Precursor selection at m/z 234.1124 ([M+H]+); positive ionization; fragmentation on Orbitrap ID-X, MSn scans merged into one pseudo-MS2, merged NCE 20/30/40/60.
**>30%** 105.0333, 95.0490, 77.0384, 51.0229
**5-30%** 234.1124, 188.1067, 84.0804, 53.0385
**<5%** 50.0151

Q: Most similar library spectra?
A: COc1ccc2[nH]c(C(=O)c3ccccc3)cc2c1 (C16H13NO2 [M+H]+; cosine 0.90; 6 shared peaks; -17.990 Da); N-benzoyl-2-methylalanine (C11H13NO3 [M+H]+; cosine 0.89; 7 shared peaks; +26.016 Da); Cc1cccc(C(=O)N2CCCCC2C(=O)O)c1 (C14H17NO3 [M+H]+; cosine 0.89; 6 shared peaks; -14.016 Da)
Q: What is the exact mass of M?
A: 233.1052
Q: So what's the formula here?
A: C13H15NO3
Q: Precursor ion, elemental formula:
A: C13H16NO3+
Q: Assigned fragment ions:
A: 188.1067 C12H14NO+, 105.0333 C7H5O+, 95.0490 C6H7O+, 84.0804 C5H10N+, 77.0384 C6H5+, 53.0385 C4H5+, 51.0229 C4H3+
Q: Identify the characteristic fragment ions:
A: 105.0333 = benzoyl, 77.0384 = phenyl
Q: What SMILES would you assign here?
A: c1ccccc1C(=O)N1CCCC1(C)C(=O)O
Q: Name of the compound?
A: 1-benzoyl-2-methylpyrrolidine-2-carboxylic acid
